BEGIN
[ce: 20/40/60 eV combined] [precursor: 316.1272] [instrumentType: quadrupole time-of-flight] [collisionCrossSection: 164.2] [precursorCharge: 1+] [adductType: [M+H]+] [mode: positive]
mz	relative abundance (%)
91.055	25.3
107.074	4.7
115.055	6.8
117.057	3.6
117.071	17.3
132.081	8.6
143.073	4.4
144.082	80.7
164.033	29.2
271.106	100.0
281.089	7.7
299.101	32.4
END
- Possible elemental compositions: C14H16F3N3O2 (+1.5 ppm), C12H13N9O2 (+2.2 ppm), C12H21F3NO3P (-3.8 ppm), C11H17N5O6 (+6.5 ppm), C20H14FN3 (+8.7 ppm); 44 CHNOPSFCl formulas within 10 ppm
- Candidate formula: C14H16F3N3O2
- Main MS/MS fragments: 299.101 C14H14F3N2O2+, 281.089 C14H12F3N2O+, 271.106 C13H14F3N2O+, 164.033 C6H5F3NO+, 143.073 C10H9N+, 132.081 C9H10N+, 117.057 C8H7N+, 91.055 C7H7+
- Structure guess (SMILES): N(c1cccc(C)c1C(N)=O)C1CCN(CC(F)(F)F)C1=O
